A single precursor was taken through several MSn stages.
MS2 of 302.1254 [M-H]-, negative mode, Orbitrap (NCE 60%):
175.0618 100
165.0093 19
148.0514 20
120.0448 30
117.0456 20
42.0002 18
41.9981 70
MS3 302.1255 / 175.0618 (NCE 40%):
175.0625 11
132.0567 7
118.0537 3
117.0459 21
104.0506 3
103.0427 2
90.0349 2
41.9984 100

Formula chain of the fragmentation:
C14H16N5O3-, minus C6H9NO2 gives C8H7N4O-
1. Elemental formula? C14H17N5O3
2. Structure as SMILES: CCC(=O)NC(C)C(=O)Nc1cccc(-c2n[nH]c(=O)[nH]2)c1
